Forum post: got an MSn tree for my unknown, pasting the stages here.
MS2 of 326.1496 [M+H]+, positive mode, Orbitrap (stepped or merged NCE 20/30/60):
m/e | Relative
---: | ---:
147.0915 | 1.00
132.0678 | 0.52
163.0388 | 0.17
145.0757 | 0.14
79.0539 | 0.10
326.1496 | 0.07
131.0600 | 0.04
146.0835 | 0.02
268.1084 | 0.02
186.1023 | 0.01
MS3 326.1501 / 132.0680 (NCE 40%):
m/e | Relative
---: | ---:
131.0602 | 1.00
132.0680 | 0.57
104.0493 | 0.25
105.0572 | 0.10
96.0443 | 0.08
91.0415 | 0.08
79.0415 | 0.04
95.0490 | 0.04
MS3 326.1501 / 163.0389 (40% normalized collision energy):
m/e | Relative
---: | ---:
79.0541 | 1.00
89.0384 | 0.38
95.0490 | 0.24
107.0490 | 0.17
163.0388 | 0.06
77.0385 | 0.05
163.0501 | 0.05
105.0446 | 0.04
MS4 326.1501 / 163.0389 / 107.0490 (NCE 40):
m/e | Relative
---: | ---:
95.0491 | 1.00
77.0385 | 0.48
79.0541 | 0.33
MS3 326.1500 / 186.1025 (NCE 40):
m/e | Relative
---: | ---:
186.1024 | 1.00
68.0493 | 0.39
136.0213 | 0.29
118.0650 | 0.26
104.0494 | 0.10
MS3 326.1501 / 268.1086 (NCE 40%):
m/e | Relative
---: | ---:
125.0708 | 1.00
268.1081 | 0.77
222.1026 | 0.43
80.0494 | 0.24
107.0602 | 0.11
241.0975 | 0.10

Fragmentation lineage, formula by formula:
C18H20N3O3+, minus C10H12NO3 gives C8H8N2+
C18H20N3O3+, minus C9H13N3 gives C9H7O3+, minus C2O2 gives C7H7O+
C18H20N3O3+, minus C3H6O gives C15H14N3O2+
FORMULA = C18H19N3O3
SMILES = Cc1ccnc(C(NC(=O)c2ccc(CC(=O)O)cc2)C2CC2)n1
